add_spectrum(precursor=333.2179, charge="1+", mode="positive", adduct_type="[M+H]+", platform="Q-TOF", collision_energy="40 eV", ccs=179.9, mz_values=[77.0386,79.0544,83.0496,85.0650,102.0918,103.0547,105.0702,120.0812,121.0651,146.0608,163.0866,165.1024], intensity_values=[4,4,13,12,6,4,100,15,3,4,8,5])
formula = C19H28N2O3
smiles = CC1(NC(=O)NCc2cccc(COC3CCCC3)c2)CCOC1
name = 1-({3-[(cyclopentyloxy)methyl]phenyl}methyl)-3-(3-methyloxolan-3-yl)urea
